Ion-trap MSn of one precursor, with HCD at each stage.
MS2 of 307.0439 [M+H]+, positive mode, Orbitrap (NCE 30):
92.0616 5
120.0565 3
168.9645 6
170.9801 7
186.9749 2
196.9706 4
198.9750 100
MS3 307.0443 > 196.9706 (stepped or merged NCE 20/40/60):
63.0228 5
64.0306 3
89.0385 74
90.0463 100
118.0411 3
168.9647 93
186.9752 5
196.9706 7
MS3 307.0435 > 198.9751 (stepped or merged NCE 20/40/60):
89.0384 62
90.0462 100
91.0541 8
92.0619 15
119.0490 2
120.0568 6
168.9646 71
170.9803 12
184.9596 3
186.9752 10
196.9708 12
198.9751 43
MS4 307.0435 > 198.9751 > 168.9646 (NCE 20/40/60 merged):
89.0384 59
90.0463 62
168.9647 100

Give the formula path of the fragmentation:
C14H16BrN2O+ -(C6H8N2)-> C8H8BrO+ -(CH2O)-> C7H6Br+
{"formula": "C14H15BrN2O", "smiles": "COc1ccc(Br)cc1CNCc1ccncc1"}
